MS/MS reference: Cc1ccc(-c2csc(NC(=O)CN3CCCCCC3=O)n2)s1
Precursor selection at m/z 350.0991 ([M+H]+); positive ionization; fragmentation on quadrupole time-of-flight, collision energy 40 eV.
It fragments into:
#1 98.0975 = 54
#2 126.0918 = 100
#3 154.0870 = 55
#4 197.0206 = 16
CCS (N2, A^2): 184.0
